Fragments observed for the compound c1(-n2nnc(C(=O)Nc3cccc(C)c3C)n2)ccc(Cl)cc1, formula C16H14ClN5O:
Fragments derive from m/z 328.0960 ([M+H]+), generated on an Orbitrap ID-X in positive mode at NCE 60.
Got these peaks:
**> 30 %** 98.9992	126.0101	126.0658	127.0180	129.0098	139.0055
**5–30 %** 75.0225 [C6H3+]	93.0569	97.0393	140.0449	145.0757	146.0597 [C9H8NO+]	160.0753	161.0830
